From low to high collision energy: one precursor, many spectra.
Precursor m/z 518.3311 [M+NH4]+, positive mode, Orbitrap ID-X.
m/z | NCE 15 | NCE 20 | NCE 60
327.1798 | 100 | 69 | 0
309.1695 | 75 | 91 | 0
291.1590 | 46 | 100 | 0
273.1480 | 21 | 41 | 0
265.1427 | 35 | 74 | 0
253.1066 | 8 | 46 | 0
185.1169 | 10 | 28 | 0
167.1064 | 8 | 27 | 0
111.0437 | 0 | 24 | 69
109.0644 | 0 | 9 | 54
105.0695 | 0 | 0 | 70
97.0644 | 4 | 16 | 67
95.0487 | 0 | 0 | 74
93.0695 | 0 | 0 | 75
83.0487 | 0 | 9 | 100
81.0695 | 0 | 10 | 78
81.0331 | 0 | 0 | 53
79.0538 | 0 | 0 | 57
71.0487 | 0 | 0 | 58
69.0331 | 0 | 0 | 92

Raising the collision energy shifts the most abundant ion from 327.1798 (C17H27O6+) to 83.0487 (C5H7O+).
FRAGMENTS	327.1798 C17H27O6+, 309.1695 C17H25O5+, 291.1590 C17H23O4+, 273.1480 C17H21O3+, 265.1427 C15H21O4+, 253.1066 C13H17O5+, 185.1169 C10H17O3+, 167.1064 C10H15O2+
FORMULA	C26H44O9
SMILES	CC(=CC(=O)OCCCCCCCCC(=O)O)CC1OCC(CC2OC2C(C)C(C)O)C(O)C1O
NAME	Mupirocin
